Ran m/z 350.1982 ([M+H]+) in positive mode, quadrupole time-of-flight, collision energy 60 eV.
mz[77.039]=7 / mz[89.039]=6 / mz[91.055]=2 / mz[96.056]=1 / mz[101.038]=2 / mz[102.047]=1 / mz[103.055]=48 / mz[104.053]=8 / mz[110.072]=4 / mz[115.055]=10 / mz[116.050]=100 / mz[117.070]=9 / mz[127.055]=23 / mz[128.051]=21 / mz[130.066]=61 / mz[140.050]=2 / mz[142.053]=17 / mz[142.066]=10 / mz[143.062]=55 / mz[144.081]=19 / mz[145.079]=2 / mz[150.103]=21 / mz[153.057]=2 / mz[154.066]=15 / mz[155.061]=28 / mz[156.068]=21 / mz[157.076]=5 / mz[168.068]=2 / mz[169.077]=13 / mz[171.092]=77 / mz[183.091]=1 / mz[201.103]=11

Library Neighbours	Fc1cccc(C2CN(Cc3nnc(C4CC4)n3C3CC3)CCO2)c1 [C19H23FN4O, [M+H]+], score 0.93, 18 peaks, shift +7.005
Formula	C20H23N5O
Smiles	C1CN(Cc2nnc(C3CC3)n2C2CC2)CC(c2cccc(C#N)c2)O1
